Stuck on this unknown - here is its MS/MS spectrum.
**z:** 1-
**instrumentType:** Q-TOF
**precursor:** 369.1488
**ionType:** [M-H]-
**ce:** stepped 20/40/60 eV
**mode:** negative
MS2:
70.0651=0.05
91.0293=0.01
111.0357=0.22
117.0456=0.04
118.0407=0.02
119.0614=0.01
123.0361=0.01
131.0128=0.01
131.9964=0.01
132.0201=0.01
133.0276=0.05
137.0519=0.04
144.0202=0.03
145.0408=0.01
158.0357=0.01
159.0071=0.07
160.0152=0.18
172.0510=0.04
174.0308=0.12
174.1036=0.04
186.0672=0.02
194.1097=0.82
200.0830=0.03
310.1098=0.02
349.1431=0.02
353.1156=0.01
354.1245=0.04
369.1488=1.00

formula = C18H19FN6O2
smiles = COc1ncc(NC(=O)N2CCCN(c3ncccc3F)CC2)cc1C#N
